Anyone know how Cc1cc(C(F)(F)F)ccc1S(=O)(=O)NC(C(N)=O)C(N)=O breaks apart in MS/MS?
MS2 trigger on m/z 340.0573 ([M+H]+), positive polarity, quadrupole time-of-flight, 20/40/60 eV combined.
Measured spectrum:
340.058 | 4
323.031 | 35
295.037 | 24
259.070 | 5
223.004 | 27
207.009 | 15
187.049 | 10
159.042 | 100
159.008 | 10
139.036 | 5
119.030 | 7
117.054 | 5
109.045 | 42
100.051 | 7
73.040 | 4
